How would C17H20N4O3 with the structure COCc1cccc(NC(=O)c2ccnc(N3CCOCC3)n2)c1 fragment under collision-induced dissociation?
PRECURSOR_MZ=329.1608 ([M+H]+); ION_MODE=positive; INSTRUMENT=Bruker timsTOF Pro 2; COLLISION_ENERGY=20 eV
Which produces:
strong (>30%): 297.1351 279.1242
medium (5-30%): 329.1609 162.0664
weak (<5%): 311.1506 187.0868 164.0821
Collision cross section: 187.6
